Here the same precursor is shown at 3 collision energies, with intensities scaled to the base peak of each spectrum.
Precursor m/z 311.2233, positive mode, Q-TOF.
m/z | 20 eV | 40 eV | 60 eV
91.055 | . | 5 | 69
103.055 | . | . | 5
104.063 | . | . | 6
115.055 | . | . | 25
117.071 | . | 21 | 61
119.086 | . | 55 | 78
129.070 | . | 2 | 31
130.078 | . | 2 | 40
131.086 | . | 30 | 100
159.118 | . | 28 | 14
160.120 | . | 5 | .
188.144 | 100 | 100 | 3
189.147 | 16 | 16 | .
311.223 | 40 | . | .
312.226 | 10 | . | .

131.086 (C10H11+) becomes the base peak at high energy, while 188.144 (C13H18N+) holds that role at low energy.
- Which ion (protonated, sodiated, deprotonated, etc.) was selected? [M+H]+
- Identify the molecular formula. C19H26N4
- Which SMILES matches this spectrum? C1(c2ccc(CC)cc2)CCN(Cc2nnc3n2CCCC3)C1
